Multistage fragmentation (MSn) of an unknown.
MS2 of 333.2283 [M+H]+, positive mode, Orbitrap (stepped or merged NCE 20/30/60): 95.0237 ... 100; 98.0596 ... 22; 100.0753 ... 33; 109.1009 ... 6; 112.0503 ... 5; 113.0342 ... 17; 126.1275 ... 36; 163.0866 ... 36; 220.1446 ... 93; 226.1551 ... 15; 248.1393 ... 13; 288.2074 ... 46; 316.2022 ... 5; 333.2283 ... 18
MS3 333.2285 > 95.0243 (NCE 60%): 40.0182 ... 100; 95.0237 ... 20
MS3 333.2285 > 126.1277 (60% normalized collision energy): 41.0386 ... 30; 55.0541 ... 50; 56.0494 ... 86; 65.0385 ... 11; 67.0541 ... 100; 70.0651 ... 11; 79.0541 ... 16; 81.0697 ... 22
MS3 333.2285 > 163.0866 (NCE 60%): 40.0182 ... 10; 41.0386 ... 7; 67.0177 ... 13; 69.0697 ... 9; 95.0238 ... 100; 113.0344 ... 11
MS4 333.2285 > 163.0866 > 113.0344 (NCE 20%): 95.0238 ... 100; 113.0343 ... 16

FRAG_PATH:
C18H29N4O2+ -(C14H26N2O)-> C4H3N2O+
C18H29N4O2+ -(C10H13N3O2)-> C8H16N+
C18H29N4O2+ -(C9H18N2O)-> C9H11N2O+
{"formula": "C18H28N4O2", "smiles": "c1cc(C(=O)NC2(C(N)=O)CCC(C)(C)CC2)n(C2CCCC2)n1"}
